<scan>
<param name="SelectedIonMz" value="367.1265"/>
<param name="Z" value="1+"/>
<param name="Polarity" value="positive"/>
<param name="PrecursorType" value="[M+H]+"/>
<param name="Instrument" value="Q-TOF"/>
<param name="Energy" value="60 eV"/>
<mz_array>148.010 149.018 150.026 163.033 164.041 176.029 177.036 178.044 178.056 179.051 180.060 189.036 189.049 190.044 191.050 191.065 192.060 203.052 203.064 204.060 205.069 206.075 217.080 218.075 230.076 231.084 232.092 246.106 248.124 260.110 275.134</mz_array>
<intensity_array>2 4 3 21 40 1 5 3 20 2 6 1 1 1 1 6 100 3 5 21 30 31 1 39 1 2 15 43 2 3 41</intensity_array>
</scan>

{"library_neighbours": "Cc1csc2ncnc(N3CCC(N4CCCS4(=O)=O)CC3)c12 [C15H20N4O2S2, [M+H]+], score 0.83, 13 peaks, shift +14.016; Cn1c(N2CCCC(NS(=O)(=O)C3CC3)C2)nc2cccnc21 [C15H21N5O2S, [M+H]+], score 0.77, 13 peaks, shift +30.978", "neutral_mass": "366.1184", "formula": "C16H22N4O2S2", "rdbe": "8", "smiles": "CCc1cc2c(N3CCC(N4CCCS4(=O)=O)CC3)ncnc2s1"}
